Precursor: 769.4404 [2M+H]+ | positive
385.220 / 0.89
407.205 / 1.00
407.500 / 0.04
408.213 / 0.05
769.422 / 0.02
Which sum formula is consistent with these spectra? C21H28N4O3
MS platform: Bruker timsTOF Pro 2
Energy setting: 20/40/60 eV combined
CCS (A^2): 280.2
